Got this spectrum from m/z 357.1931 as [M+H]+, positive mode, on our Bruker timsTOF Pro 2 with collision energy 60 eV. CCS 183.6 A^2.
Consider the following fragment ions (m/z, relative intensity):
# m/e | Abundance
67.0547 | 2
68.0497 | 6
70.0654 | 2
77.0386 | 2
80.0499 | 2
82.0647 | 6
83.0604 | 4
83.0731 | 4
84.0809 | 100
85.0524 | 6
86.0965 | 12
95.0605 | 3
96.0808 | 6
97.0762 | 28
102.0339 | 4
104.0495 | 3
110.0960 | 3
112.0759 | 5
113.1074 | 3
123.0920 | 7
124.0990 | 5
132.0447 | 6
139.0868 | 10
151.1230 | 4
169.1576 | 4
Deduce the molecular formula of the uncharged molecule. C19H24N4O3. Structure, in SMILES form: C1(N2CCN(C(=O)COc3ccccc3C#N)CC2)CCCCNC1=O. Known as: 2-{2-oxo-2-[4-(2-oxoazepan-3-yl)piperazin-1-yl]ethoxy}benzonitrile.
